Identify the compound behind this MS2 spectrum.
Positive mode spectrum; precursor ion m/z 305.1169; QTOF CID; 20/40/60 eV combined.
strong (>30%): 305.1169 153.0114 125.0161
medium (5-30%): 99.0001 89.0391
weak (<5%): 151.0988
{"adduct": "[M+H]+", "diagnostic_ions": "125.0161 = chlorobenzyl", "formula": "C15H17ClN4O", "rdbe": "9", "groups": "amide, benzene ring, pyrrolidine, aryl chloride", "smiles": "Cc1nc(C2CCN(C(=O)c3ccc(Cl)c(C)c3)C2)n[nH]1"}
